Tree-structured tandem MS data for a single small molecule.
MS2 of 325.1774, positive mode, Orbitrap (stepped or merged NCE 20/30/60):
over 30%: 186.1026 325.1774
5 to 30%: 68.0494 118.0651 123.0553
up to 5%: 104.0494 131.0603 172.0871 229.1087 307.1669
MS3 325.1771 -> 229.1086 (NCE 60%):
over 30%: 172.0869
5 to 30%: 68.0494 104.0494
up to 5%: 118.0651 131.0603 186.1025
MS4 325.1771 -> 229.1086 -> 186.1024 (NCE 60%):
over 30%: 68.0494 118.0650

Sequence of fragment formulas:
C17H21N6O+ -(C5H8N2)-> C12H13N4O+ -(CHNO)-> C11H12N3+
Adduct	[M+H]+
Formula	C17H20N6O
Smiles	Cc1cc(C(=O)NCCc2nnc(-c3ccccc3)n2C)n(C)n1
